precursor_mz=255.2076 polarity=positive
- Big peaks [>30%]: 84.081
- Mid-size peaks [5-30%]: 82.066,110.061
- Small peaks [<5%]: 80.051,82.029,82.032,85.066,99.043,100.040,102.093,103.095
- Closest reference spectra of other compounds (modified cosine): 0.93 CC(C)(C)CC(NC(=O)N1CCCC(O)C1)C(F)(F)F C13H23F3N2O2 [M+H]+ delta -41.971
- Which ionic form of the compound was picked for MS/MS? [M+H]+
- Monoisotopic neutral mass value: 254.1994
- Formula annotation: C14H26N2O2
- Enter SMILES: CC(C)(C)C1CC(NC(=O)N2CCC(O)CC2)C1
- Instrument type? Bruker timsTOF Pro 2
- CE: 60 eV
